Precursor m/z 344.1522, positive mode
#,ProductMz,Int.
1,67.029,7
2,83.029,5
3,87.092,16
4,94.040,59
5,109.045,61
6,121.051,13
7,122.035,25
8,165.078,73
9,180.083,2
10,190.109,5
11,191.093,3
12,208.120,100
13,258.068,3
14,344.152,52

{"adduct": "[M+H]+", "formula": "C17H18FN5O2", "precursor_ion": "C17H19FN5O2+", "name": "1-[4-(3-aminopyrazine-2-carbonyl)piperazin-1-yl]-2-(4-fluorophenyl)ethan-1-one", "smiles": "Nc1nccnc1C(=O)N1CCN(C(=O)Cc2ccc(F)cc2)CC1", "instrument": "Bruker timsTOF Pro 2", "collision_energy": "20/40/60 eV combined", "ccs": "169.1"}
